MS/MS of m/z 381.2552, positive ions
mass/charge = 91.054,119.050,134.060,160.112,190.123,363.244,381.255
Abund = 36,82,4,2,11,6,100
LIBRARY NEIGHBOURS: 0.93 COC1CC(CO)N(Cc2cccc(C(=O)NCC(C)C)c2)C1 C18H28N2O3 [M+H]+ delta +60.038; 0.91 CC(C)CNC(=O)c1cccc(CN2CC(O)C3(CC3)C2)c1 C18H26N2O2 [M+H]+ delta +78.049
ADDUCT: [M+H]+
FORMULA: C24H32N2O2
PRECURSOR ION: C24H33N2O2+
FRAGMENTS: 363.244 C24H31N2O+, 190.123 C12H16NO+, 134.060 C8H8NO+, 119.050 C8H7O+, 91.054 C7H7+
GROUPS: amide, alcohol, tertiary amine, benzene ring, piperidine
SMILES: CC(C)CNC(=O)c1cccc(CN2CCCC(CO)(c3ccccc3)C2)c1
INSTRUMENT: Bruker timsTOF Pro 2
COLLISION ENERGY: stepped 20/40/60 eV
CCS: 199.9
